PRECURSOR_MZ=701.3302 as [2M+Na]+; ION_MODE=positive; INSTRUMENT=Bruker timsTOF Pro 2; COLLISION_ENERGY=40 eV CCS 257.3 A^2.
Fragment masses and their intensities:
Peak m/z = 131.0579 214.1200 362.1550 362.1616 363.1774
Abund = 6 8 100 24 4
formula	C18H21N5O2
fragments	131.0579 C6H8N2Na+
groups	amide; lactam; benzene ring
smiles	O=C1CC(C(=O)NCc2nnc3n2CCCCC3)c2ccccc2N1
